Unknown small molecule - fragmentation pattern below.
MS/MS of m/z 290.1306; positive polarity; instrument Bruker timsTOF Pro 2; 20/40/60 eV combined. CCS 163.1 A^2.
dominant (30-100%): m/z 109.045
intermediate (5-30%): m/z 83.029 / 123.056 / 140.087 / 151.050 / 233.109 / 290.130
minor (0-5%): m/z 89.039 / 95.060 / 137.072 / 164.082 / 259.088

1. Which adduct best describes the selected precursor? [M+H]+
2. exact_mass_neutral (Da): 289.1227
3. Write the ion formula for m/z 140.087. C8H11FN+
4. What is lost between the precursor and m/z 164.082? C7H7FO
5. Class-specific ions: 109.045 = fluorobenzyl
6. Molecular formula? C15H16FN3O2
7. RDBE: 9
8. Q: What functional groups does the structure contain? amide, benzene ring, aryl fluoride
9. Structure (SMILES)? Cc1nc(C(=O)N(C)Cc2ccccc2F)c(=O)[nH]c1C
10. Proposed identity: N-[(2-fluorophenyl)methyl]-N,5,6-trimethyl-3-oxo-3,4-dihydropyrazine-2-carboxamide
